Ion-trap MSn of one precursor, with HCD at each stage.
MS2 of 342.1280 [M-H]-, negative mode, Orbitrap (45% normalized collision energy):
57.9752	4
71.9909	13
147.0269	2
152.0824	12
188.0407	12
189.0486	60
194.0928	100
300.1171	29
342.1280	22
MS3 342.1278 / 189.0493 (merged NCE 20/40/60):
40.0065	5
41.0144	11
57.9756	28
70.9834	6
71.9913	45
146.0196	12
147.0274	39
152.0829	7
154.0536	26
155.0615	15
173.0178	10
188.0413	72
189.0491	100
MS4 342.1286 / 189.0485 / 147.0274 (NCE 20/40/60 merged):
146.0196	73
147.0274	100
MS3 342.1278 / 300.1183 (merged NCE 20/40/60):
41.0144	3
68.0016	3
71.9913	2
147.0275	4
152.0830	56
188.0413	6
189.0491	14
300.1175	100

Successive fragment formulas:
C18H20N3O2S-, minus C8H11NO2 gives C10H9N2S-, minus CH2N2 gives C9H7S-
C18H20N3O2S-, minus C2H2O gives C16H18N3OS-
FORMULA	C18H21N3O2S
SMILES	CC(=O)N1CCC(C(=O)Nc2nc(-c3ccccc3C)cs2)CC1
